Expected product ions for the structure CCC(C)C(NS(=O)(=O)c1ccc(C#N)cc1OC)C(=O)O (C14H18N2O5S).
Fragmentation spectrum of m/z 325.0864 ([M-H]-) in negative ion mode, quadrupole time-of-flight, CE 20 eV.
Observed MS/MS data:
{"peakList": [[102.0356, 25, "C7H4N-"], [132.0458, 44, "C8H6NO-"], [196.0073, 88, "C8H6NO3S-"], [211.0183, 74, "C8H7N2O3S-"], [325.0868, 100, "C14H17N2O5S-"]]}
CCS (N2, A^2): 171.0
